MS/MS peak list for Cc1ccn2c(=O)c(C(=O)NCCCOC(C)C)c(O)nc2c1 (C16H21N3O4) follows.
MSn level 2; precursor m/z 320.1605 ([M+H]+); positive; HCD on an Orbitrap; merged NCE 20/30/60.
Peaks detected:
Mz = np.array([110.0600, 118.1226, 135.0553, 203.0453, 221.0559, 260.1032, 320.1608])
I = np.array([23, 8, 100, 91, 47, 7, 39])
ann = ["C6H8NO+", "C6H16NO+", "C7H7N2O+", "C10H7N2O3+", "", "C13H14N3O3+", "C16H22N3O4+"]
